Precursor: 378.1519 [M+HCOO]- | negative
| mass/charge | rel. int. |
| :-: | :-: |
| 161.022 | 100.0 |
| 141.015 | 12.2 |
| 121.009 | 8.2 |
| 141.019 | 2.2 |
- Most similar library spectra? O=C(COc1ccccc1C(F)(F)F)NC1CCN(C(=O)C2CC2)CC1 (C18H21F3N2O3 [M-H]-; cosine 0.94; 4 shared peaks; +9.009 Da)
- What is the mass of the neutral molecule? 333.1552
- What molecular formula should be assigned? C16H22F3NO3
- Fragmentation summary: 161.022 C7H4F3O-, 121.009 C7H2FO-
- Structure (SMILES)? O=C(CC(C)(C)C)NCC(O)COc1ccc(C(F)(F)F)cc1
- MS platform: Bruker timsTOF Pro 2
- CE: 60 eV
- Collision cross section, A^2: 188.3
